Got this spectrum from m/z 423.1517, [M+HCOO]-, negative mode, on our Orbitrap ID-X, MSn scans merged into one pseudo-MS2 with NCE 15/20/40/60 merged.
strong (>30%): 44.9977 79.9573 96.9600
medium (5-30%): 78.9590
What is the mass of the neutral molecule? 378.1537
Formulas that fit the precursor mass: C15H24F2N4O3S (-0.6 ppm), C9H25F2N8O2PS (+2.1 ppm), C14H23FN4O7 (-4.2 ppm), C10H19F5N8O2 (-4.3 ppm); 51 CHNOPSFCl formulas within 5 ppm
Provide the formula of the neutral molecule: C15H24F2N4O3S
Identify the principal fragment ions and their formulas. 96.9600 HO4S-, 79.9573 O3S-
Unsaturation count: 5
Annotated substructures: sulfonamide
Which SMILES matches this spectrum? CS(=O)(=O)N(CCC1CCCC1(F)F)Cc1nnc2n1CCOCC2
